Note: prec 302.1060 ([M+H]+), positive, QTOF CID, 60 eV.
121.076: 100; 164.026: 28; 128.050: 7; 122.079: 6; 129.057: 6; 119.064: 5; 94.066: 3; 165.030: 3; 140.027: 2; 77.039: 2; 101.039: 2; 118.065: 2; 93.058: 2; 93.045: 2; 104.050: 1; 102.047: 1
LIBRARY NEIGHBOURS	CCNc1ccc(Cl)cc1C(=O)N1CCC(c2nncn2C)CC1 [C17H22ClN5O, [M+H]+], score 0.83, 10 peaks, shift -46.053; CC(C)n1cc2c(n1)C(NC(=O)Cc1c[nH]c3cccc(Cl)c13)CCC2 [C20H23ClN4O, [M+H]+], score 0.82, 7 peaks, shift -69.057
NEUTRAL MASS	301.0982
CANDIDATE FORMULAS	C16H16ClN3O (+1.8 ppm), C8H14F3N5O4 (-3.5 ppm), C10H18ClF2N3O3 (-5.8 ppm); 38 CHNOPSFCl formulas within 10 ppm
FORMULA	C16H16ClN3O
GROUPS	amide; aniline nitrogen; benzene ring; pyridine; aryl chloride
SMILES	CCNc1ccc(Cl)cc1C(=O)N1CCc2cnccc21
